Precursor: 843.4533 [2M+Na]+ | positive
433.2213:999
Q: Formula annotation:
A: C23H30N4O3
Q: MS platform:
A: Bruker timsTOF Pro 2
Q: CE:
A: 40 eV
Q: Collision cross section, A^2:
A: 290.9
